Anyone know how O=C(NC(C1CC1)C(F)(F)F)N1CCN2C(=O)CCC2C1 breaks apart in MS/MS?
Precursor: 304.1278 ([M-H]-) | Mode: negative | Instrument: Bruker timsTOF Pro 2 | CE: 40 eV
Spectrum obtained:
<5%: 96.045,108.046,109.040,110.061. 5-30%: 82.067,84.046,94.030,96.991,164.034. >30%: 68.997,82.031,137.072,139.088,144.026.
